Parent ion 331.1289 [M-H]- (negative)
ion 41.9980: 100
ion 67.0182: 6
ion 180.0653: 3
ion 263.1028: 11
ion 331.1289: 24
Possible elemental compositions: C17H20N2O5 (-3.1 ppm), C9H22ClFN6O4 (-4.0 ppm), C21H20N2S (+4.4 ppm), C8H22F2N8S2 (-4.6 ppm); 29 CHNOPSFCl formulas within 5 ppm. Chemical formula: C17H20N2O5. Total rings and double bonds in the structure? 9. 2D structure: COc1cc(OC)cc(C(=O)NCCCNC(=O)c2ccco2)c1. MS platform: Orbitrap ID-X. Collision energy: NCE 30.
